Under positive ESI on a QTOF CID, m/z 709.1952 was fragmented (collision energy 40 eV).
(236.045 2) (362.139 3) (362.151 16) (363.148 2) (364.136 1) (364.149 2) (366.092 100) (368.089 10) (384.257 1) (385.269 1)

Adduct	[2M+Na]+
Neutral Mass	343.1024
Formula	C14H21N3O3S2
Rdbe	6
Groups	amide; methoxy; thioether; thiazole
Smiles	COCc1nc(C(=O)N2CSCC2C(=O)NC(C)(C)C)cs1
